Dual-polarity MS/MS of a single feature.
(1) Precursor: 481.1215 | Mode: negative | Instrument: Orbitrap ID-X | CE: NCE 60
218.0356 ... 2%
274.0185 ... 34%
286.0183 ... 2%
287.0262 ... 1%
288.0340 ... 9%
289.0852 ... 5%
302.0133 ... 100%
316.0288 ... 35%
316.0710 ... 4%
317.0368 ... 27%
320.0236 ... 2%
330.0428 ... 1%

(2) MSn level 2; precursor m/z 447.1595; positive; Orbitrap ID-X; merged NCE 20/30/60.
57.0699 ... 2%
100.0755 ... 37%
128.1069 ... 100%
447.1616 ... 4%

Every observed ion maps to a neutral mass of 446.1521 from 481.1215 as [M+Cl]-, 446.1522 from 447.1595 as [M+H]+.
Formula: C22H24ClFN4O3
Fragments: from the [M+Cl]- precursor, 302.0133 C14H6ClFN3O2-, 288.0340 C14H8ClFN3O-, 274.0185 C13H6ClFN3O-
Class: Organoheterocyclic compounds > Diazanaphthalenes > Benzodiazines
Smiles: COc1cc2ncnc(Nc3ccc(F)c(Cl)c3)c2cc1OCCCN1CCOCC1
Name: Gefitinib
